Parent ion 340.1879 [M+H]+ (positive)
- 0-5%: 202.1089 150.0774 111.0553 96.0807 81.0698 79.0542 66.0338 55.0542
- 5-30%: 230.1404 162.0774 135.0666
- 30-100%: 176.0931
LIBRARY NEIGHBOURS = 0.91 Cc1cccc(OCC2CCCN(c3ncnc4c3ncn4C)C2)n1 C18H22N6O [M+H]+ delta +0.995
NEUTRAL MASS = 339.1808
FORMULA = C17H21N7O
SMILES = Cc1cnc(OCC2CCCN(c3ccc4nnc(C)n4n3)C2)nc1
INSTRUMENT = Orbitrap ID-X
COLLISION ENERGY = NCE 60
